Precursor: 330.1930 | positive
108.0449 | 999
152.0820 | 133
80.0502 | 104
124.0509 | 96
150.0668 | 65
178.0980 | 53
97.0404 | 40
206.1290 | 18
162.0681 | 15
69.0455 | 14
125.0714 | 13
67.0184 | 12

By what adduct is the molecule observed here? [M+H]+
Neutral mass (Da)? 329.1852
Which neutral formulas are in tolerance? C11H29Cl2N7 (-1.3 ppm), C17H23N5O2 (+1.7 ppm), C9H28ClN9S (-6.0 ppm), C13H29ClFN3O3 (-7.4 ppm), C10H28N5O5P (+8.9 ppm); 26 CHNOPSFCl formulas within 10 ppm
Top-ranked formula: C17H23N5O2
Q: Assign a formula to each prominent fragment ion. 178.0980 C9H12N3O+; 152.0820 C7H10N3O+; 150.0668 C7H8N3O+; 124.0509 C5H6N3O+; 108.0449 C6H6NO+; 97.0404 C4H5N2O+; 80.0502 C5H6N+
How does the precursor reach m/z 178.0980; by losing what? C8H12N2O
Candidate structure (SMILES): n1(CC)ccnc(N2CCC(NC(=O)c3cc[nH]c3C)CC2)c1=O
Compound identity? N-[1-(4-ethyl-3-oxo-3,4-dihydropyrazin-2-yl)piperidin-4-yl]-2-methyl-1H-pyrrole-3-carboxamide
Which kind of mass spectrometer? Bruker timsTOF Pro 2
CE: 60 eV
Collision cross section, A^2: 180.1
